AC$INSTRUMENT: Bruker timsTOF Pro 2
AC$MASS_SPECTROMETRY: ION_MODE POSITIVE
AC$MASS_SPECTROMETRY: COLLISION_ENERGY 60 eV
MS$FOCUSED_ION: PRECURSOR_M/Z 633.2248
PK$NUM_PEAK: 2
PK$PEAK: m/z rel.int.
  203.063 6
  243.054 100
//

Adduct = [2M+Na]+
Formula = C15H16FN3O3
Smiles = C(=O)(O)C(C)N(C)C(=O)c1nn(-c2ccc(F)cc2)cc1C
